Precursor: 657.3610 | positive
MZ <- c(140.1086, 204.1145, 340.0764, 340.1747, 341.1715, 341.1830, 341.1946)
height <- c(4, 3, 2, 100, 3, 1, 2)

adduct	[2M+Na]+
formula	C16H23N5O2
precursor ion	C32H46N10NaO4+
smiles	Cc1cc(C)n(Cc2nc(C3CN4CCCCC4CO3)no2)n1
instrument	Bruker timsTOF Pro 2
collision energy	40 eV
ccs	240.7
